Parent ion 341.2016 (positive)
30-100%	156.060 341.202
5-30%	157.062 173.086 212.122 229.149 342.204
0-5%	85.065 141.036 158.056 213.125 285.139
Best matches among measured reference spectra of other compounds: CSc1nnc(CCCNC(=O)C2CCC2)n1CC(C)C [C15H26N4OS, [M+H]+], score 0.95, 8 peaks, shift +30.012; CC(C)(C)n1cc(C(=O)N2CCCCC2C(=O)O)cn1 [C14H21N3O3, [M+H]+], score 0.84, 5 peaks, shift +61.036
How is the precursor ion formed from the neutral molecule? [M+H]+
From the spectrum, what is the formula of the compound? C16H28N4O2S
Which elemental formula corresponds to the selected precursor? C16H29N4O2S+
Proposed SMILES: CSc1nnc(CCCNC(=O)C2CCOCC2)n1CC(C)C
Instrument: Bruker timsTOF Pro 2
Energy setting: 20/40/60 eV combined
Collision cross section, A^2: 188.0
